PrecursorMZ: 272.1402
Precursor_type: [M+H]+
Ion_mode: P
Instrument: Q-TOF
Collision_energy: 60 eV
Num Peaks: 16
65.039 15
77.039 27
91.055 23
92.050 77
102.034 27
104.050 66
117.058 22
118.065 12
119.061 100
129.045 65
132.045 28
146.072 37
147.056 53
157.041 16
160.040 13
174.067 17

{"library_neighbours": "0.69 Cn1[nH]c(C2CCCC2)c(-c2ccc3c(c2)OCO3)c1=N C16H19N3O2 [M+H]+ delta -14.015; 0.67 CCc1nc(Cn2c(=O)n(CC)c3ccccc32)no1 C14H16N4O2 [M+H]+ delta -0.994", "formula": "C15H17N3O2", "fragments": "174.067 C9H8N3O+, 146.072 C8H8N3+, 119.061 C7H7N2+, 117.058 C8H7N+, 77.039 C6H5+", "diagnostic_ions": "77.039 = phenyl", "rdbe": "9", "smiles": "c1cc(-c2c(C3CCCC3)n[nH]c2N)cc2c1OCO2", "name": "4-(1,3-dioxaindan-5-yl)-3-cyclopentyl-1H-pyrazol-5-amine"}
